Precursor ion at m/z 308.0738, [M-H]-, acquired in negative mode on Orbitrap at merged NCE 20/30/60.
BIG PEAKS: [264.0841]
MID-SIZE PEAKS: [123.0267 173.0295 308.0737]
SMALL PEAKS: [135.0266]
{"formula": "C18H15NO2S", "fragments": "264.0841 C17H14NS-; 173.0295 C10H7NS-; 123.0267 C7H7S-", "neutral_losses": "CO2 (carbon dioxide) to 264.0841", "smiles": "Cc1ccc(SCc2nc3ccccc3cc2C(=O)O)cc1"}
